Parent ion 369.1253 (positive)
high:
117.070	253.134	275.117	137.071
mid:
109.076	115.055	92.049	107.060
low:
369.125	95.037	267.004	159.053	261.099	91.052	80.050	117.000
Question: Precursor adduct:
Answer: [M+Na]+
Question: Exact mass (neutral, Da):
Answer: 346.1351
Question: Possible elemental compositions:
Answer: C8H18ClF3N10 (+1.2 ppm), C13H17F3N6O2 (-1.2 ppm), C18H22N2O3S (+2.8 ppm), C21H18F4 (+4.7 ppm); 79 CHNOPSFCl formulas within 10 ppm
Question: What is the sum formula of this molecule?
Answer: C18H22N2O3S
Question: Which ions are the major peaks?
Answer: 253.134 C16H17N2O+; 159.053 C7H8N2NaO+; 137.071 C7H9N2O+; 117.070 C9H9+; 115.055 C9H7+; 109.076 C6H9N2+; 107.060 C6H7N2+; 92.049 C6H6N+
Question: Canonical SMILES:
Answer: CCS(=O)(=O)Nc1ccc(NC2CCc3ccccc32)cc1OC
Question: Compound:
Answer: N-{4-[(2,3-dihydro-1H-inden-1-yl)amino]-2-methoxyphenyl}ethane-1-sulfonamide
Question: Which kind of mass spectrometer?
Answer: Bruker timsTOF Pro 2
Question: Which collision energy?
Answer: stepped 20/40/60 eV
Question: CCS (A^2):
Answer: 178.8
